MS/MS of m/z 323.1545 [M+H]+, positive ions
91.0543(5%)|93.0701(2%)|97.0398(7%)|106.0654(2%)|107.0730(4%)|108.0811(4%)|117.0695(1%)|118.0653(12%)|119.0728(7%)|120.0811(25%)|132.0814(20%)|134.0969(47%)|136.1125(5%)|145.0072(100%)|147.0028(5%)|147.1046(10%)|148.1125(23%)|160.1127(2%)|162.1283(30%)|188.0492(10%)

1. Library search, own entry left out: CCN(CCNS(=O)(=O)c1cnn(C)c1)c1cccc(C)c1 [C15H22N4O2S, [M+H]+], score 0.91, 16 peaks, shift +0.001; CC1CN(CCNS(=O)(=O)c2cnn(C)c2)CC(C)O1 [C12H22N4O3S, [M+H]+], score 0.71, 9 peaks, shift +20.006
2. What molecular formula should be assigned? C15H22N4O2S
3. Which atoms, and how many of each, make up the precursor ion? C15H23N4O2S+
4. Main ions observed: 162.1283 C11H16N+; 148.1125 C10H14N+; 145.0072 C4H5N2O2S+; 134.0969 C9H12N+; 120.0811 C8H10N+
5. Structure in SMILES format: CCN(CCNS(=O)(=O)c1cnn(C)c1)c1ccccc1C
6. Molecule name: N-{2-[ethyl(2-methylphenyl)amino]ethyl}-1-methyl-1H-pyrazole-4-sulfonamide
7. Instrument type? Bruker timsTOF Pro 2
8. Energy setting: 40 eV
9. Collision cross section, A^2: 172.9
